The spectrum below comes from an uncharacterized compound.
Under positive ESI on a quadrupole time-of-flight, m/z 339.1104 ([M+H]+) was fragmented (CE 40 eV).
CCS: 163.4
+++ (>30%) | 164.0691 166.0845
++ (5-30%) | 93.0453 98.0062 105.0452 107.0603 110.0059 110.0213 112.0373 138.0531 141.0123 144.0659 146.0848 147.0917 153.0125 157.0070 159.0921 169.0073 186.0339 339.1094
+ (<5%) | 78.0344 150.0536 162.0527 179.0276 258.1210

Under [M+H]+, neutral M equals 339.1104 - 1.0073 = 338.1031 Da.
84 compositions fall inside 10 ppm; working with C12H17F3N4O2S (+2.0 ppm; RDBE 5).
Explained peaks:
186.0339 C6H8N3O2S+, loss of C6H10F3N
166.0845 C7H11F3N+, loss of C5H7N3O2S
164.0691 C7H9F3N+, loss of C5H9N3O2S
159.0921 C10H11N2+, loss of C2H7F3N2O2S
157.0070 C5H5N2O2S+, loss of C7H13F3N2
138.0531 C5H7F3N+, loss of C7H11N3O2S
112.0373 C3H5F3N+, loss of C9H13N3O2S
110.0213 C3H3F3N+, loss of C9H15N3O2S
93.0453 C5H5N2+, loss of C7H13F3N2O2S
Fragment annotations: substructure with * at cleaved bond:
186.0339 *CNc1ncccc1S(N)(=O)=O
166.0845 *CC1CCN(CC(F)(F)F)C1
164.0691 *CC1CCN(CC(F)(F)F)C1
157.0070 *c1ncccc1S(N)(=O)=O
Our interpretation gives 2-({[1-(2,2,2-trifluoroethyl)pyrrolidin-3-yl]methyl}amino)pyridine-3-sulfonamide (C12H17F3N4O2S): NS(=O)(=O)c1cccnc1NCC1CCN(CC(F)(F)F)C1
